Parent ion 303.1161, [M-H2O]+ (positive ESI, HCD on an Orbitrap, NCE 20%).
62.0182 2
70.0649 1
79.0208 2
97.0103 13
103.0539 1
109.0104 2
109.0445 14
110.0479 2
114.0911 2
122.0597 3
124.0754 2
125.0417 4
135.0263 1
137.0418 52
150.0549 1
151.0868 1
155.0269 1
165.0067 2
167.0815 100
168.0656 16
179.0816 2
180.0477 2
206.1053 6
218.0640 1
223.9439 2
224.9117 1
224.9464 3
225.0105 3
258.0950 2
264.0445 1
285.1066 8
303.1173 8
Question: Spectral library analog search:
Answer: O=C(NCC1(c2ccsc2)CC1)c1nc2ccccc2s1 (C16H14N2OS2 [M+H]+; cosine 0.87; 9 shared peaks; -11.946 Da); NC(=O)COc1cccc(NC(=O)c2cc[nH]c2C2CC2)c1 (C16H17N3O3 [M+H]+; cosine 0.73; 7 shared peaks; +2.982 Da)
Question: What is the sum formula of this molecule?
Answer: C14H19N5O2S
